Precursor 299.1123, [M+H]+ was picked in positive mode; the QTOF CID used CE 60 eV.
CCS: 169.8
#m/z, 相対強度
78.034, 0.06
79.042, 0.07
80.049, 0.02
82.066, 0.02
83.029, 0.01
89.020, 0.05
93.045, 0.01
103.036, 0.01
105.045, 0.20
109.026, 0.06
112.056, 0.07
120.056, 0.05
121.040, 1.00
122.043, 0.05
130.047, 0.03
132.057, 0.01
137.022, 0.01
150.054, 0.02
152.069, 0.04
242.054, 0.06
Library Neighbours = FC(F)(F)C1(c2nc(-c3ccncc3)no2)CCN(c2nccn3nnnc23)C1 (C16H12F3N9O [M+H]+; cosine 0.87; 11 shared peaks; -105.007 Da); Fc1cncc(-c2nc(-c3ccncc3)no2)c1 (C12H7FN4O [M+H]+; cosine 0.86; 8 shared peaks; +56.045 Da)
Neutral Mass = 298.1041
Formula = C13H13F3N4O
Fragments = 242.054 C10H7F3N3O+; 152.069 C6H9F3N+; 121.040 C6H5N2O+; 120.056 C6H6N3+; 112.056 C6H7FN+; 109.026 C4H4F3+; 89.020 C4H3F2+; 78.034 C5H4N+
Groups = tertiary amine, pyridine, pyrrolidine, trifluoromethyl
Smiles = FC(F)(F)C1CN(C)CC1c1nc(-c2ccncc2)no1
